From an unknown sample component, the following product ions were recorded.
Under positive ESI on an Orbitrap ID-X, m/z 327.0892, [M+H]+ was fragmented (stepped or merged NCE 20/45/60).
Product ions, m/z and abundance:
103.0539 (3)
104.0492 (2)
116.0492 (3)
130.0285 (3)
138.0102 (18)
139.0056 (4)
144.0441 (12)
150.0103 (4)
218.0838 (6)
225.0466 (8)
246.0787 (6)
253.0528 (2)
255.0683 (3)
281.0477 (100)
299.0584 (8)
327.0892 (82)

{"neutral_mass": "326.0822", "fragments": "299.0584 C16H12ClN2O2+; 281.0477 C16H10ClN2O+; 255.0683 C15H12ClN2+; 246.0787 C16H10N2O+; 218.0838 C15H10N2+", "formula": "C18H15ClN2O2", "rdbe": "12", "smiles": "CCOC(=O)c1cn(-c2ccc(Cl)cc2)nc1-c1ccccc1", "name": "ethyl 1-(4-chlorophenyl)-3-phenyl-1H-pyrazole-4-carboxylate"}
